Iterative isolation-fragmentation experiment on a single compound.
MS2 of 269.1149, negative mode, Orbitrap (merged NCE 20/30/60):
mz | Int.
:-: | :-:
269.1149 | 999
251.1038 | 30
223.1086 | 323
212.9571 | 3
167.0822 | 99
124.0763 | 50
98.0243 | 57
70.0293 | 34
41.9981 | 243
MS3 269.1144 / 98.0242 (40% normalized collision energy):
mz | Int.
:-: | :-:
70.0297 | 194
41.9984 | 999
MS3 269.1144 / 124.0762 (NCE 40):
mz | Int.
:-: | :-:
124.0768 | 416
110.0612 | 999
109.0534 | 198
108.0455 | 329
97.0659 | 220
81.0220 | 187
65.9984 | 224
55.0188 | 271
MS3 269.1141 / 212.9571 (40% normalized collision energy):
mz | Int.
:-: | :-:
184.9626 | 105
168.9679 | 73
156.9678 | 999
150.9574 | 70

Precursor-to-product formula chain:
C12H17N2O5-, minus C8H13NO3 gives C4H4NO2-
C12H17N2O5-, minus C5H7NO4 gives C7H10NO-
ADDUCT: [M-H]-
FORMULA: C12H18N2O5
SMILES: Cc1noc(C(C)C)c1C(=O)NCC(C)(O)C(=O)O
